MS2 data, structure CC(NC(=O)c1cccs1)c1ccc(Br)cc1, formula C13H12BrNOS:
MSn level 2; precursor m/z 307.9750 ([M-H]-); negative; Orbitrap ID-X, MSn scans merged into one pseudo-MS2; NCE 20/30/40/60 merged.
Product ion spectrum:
ABUNDANT (>30%): 78.919 [Br-]; 82.995 [C4H3S-]; 223.971 [C9H7BrNO-]; 307.974 [C13H11BrNOS-]. LESS ABUNDANT (5-30%): 195.975 [C8H7BrN-]. LOW ABUNDANCE (<5%): 40.019 [C2H2N-]; 56.980.
